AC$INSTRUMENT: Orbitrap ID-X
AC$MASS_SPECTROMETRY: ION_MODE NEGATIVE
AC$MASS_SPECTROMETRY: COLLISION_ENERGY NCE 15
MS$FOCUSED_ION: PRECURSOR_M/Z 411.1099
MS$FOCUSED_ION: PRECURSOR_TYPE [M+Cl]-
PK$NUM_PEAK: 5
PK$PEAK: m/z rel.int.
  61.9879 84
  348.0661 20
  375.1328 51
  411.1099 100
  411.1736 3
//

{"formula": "C20H19F3N2O2", "precursor_ion": "C20H19ClF3N2O2-", "neutral_losses": "ClH (hydrogen chloride) to 375.1328", "smiles": "CNC(=O)C(NC(=O)C1CC1c1ccc(C(F)(F)F)cc1)c1ccccc1"}
